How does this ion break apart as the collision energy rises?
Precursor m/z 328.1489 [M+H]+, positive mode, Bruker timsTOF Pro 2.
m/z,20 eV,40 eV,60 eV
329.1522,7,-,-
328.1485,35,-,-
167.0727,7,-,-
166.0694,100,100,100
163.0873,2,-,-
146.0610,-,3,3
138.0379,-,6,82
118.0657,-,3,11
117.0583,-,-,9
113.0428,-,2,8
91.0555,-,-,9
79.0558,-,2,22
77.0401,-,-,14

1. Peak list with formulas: 166.0694 C9H12NS+, 138.0379 C7H8NS+, 118.0657 C8H8N+, 77.0401 C6H5+
2. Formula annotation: C18H21N3OS
3. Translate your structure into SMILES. CC(NC(=O)C1CC1c1cccnc1)c1nc2c(s1)CCCC2
